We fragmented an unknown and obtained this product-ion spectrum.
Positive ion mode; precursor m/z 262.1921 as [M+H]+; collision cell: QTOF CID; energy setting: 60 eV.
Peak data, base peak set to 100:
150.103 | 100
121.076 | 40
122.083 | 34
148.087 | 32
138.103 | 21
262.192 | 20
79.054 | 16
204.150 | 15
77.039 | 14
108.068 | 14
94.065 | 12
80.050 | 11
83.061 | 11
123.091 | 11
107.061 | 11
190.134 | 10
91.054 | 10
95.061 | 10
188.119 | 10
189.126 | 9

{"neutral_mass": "261.1841", "precursor_ion": "C15H24N3O+", "fragments": "204.150 C12H18N3+, 150.103 C8H12N3+, 148.087 C8H10N3+, 138.103 C7H12N3+, 122.083 C7H10N2+, 121.076 C7H9N2+, 79.054 C6H7+, 77.039 C6H5+", "formula": "C15H23N3O", "rdbe": "6", "smiles": "O1CCC2(CC1)CCN(c1cc(C)nc(CC)n1)C2", "name": "2-(2-ethyl-6-methylpyrimidin-4-yl)-8-oxa-2-azaspiro[4.5]decane"}
